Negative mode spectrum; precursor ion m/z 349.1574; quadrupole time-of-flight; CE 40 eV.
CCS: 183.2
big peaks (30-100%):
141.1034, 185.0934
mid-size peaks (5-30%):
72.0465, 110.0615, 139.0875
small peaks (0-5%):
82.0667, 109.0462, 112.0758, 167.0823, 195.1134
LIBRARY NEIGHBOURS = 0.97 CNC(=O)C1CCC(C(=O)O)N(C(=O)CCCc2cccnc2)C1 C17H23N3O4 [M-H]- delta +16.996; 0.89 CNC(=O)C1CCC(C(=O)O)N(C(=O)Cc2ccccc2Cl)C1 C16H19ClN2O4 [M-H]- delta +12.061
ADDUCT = [M-H]-
FORMULA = C18H23FN2O4
FRAGMENTS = 185.0934 C8H13N2O3-; 141.1034 C7H13N2O-; 139.0875 C7H11N2O-; 110.0615 C6H8NO-; 72.0465 C3H6NO-
SMILES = N1(C(=O)CCCc2ccc(F)cc2)CC(C(=O)NC)CCC1C(=O)O
